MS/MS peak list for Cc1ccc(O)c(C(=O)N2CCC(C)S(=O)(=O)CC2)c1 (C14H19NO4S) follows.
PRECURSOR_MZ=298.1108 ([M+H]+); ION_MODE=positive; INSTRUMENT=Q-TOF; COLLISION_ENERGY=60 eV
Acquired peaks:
Medium (5-30%)	135.048, 79.056, 81.034
Large (>30%)	77.038, 107.050, 135.044
Collision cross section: 236.4
